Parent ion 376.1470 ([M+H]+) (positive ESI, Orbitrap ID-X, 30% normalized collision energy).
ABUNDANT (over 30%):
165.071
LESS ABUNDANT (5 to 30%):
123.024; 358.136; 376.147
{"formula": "C21H23ClFNO2", "precursor_ion": "C21H24ClFNO2+", "neutral_losses": "H2O (water) to 358.136", "class": "Organic oxygen compounds > Organooxygen compounds > Carbonyl compounds", "groups": "ketone; alcohol; tertiary amine; benzene ring; piperidine; aryl fluoride; aryl chloride", "smiles": "O=C(CCCN1CCC(O)(c2ccc(Cl)cc2)CC1)c1ccc(F)cc1", "name": "haloperidol"}
